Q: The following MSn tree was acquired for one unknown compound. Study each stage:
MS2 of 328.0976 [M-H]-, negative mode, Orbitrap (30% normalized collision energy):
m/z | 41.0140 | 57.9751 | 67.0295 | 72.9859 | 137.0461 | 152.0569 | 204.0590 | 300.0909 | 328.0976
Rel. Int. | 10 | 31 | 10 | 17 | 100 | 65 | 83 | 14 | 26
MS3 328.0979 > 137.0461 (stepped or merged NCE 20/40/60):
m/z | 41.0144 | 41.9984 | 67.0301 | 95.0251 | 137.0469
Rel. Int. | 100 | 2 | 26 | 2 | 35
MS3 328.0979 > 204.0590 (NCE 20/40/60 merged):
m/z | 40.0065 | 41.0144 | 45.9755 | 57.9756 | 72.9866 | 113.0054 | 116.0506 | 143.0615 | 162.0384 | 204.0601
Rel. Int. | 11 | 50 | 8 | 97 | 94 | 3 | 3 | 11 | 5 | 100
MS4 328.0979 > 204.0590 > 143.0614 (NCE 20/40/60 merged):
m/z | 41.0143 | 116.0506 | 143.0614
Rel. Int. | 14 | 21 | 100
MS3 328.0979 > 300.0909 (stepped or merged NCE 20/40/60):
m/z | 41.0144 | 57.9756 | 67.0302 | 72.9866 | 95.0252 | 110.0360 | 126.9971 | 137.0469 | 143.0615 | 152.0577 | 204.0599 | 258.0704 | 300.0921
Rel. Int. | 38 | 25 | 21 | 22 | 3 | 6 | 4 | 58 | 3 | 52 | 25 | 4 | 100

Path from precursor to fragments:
C14H14N7OS- -(C4H4N4O)-> C10H10N3S- -(CH3NS)-> C9H7N2-
C14H14N7OS- -(N2)-> C14H14N5OS-
- Anyone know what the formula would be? C14H15N7OS
- Inferred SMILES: CC(C(=O)Nc1nnc(CCc2ccccc2)s1)n1cnnn1
